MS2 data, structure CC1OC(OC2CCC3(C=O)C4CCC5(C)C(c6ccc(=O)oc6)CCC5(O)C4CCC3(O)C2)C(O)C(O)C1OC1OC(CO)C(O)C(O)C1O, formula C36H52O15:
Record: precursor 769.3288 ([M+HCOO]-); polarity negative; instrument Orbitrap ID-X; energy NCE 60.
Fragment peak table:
strong (>30%): 59.0135 [C2H3O2-] 71.0135 [C3H3O2-] 73.0291 [C3H5O2-] 85.0292 [C4H5O2-] 101.0241 [C4H5O3-] 113.0242 [C5H5O3-] 161.0454 [C6H9O5-]
medium (5-30%): 89.0241 [C3H5O3-]
